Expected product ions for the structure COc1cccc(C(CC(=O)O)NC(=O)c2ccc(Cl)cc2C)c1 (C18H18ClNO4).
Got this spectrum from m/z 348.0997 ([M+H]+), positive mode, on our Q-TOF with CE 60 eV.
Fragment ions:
77.040: 9 (C6H5+), 89.039: 10 (C7H5+), 90.047: 6 (C7H6+), 91.056: 4 (C7H7+), 94.042: 7, 98.999: 4, 109.066: 17 (C7H9O+), 125.016: 100 (C7H6Cl+), 133.064: 7 (C9H9O+), 153.011: 33 (C8H6ClO+)
